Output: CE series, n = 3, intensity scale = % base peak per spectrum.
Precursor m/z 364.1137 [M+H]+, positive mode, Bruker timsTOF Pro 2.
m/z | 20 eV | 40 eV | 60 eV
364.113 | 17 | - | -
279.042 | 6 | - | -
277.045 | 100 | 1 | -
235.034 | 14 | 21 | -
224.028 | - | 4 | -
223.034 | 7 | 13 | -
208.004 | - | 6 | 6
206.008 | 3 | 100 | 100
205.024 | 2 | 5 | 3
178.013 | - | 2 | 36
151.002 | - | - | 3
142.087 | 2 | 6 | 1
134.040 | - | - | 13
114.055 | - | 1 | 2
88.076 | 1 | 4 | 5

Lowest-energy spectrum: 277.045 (C13H10FN2O2S+) on top. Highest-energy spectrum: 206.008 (C10H5FNOS+) on top.
1. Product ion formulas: 277.045 C13H10FN2O2S+, 235.034 C11H8FN2OS+, 223.034 C10H8FN2OS+, 206.008 C10H5FNOS+, 178.013 C9H5FNS+
2. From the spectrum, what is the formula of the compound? C17H18FN3O3S
3. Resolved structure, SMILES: O=C(NCCC(=O)N1CCOCC1)c1csc(-c2ccccc2F)n1
